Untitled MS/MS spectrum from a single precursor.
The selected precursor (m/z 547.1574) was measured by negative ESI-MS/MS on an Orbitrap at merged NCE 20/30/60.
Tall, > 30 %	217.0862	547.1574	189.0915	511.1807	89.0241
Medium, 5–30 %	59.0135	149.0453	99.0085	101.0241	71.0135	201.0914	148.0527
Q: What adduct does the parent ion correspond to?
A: [M+Cl]-
Q: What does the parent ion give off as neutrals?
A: ClH (hydrogen chloride) to 511.1807
Q: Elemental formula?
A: C24H32O12
Q: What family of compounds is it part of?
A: Organic oxygen compounds > Organooxygen compounds > Carbohydrates and carbohydrate conjugates
Q: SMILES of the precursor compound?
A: C=C(COC1OC(COC2OCC(O)(CO)C2O)C(O)C(O)C1O)C1Cc2cc(C(C)=O)ccc2O1
